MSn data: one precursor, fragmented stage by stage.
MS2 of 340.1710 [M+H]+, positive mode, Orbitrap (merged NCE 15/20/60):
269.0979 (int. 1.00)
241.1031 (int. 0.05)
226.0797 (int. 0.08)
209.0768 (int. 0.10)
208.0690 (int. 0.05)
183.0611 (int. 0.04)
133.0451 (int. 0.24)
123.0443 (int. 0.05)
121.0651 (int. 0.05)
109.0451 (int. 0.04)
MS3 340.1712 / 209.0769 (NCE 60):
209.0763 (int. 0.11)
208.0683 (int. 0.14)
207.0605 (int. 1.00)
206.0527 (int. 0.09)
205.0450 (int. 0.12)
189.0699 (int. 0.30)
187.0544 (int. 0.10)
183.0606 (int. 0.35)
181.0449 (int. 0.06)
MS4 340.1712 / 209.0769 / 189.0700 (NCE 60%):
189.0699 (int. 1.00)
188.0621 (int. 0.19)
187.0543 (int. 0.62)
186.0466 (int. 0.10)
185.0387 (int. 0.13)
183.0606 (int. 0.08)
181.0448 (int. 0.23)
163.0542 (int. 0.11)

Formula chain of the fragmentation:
C21H23FNO2+, minus C6H13NO2 gives C15H10F+, minus FH gives C15H9+
Q: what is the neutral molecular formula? C21H22FNO2
Elucidated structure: COc1ccc2c(c1)C(c1ccc(F)cc1)=C(CN1CCCC1)CO2
